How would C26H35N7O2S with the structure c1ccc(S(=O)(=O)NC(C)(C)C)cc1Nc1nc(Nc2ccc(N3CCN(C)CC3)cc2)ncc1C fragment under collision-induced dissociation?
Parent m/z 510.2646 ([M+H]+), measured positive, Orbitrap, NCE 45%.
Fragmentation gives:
70.0649 | 100 C4H8N+;
454.2035 | 66 C22H28N7O2S+;
397.1453 | 19 C19H21N6O2S+;
316.1567 | 14 C19H18N5+;
314.1408 | 11 C19H16N5+;
510.2660 | 10 C26H36N7O2S+;
58.0650 | 10 C3H8N+;
395.1292 | 9 C19H19N6O2S+;
453.1967 | 9 C22H27N7O2S+;
369.1145 | 7;
72.0806 | 7 C4H10N+;
57.0697 | 6 C4H9+;
97.0759 | 5 C5H9N2+;
373.2141 | 5 C22H25N6+;
423.1606 | 4 C21H23N6O2S+;
99.0915 | 4 C5H11N2+;
383.1298 | 2;
342.1721 | 2 C21H20N5+;
288.1261 | 2
